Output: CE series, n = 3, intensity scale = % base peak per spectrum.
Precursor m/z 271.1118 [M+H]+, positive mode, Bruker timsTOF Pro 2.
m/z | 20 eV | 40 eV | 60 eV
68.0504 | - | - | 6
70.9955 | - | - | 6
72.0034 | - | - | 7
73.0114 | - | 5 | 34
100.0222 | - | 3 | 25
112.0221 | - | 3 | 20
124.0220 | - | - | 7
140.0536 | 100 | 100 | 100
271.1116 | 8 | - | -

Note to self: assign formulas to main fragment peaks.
140.0536 C7H10NS+, 100.0222 C4H6NS+
Chemical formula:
C12H18N2O3S
Best-matching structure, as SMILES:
Cc1csc(C(C)(C)NC(=O)C2COCCO2)n1
Molecule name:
N-[2-(4-methyl-1,3-thiazol-2-yl)propan-2-yl]-1,4-dioxane-2-carboxamide
